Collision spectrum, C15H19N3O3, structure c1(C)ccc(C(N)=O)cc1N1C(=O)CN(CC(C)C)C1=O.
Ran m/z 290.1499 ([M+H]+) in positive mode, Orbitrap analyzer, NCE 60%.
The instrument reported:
{"m_z": [57.070, 91.054, 104.049, 117.057, 118.065, 146.060, 160.039, 161.071],
 "rel": [55, 44, 24, 25, 83, 81, 52, 100],
 "annotation": ["C4H9+", "C7H7+", "C7H6N+", "C8H7N+", "C8H8N+", "C9H8NO+", "C9H6NO2+", "C9H9N2O+"]}
